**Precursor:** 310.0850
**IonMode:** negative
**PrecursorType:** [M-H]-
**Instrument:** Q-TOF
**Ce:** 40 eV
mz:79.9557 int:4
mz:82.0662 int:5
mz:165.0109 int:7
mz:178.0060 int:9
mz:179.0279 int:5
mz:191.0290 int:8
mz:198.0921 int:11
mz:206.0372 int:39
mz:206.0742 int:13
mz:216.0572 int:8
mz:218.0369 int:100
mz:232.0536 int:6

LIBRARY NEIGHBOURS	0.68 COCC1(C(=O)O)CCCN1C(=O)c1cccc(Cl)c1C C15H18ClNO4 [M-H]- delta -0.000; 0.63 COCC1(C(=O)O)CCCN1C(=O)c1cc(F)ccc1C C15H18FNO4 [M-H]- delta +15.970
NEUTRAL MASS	311.0924
FORMULA	C15H18ClNO4
SMILES	COCC1(C(=O)O)CCCN1C(=O)c1cc(Cl)ccc1C
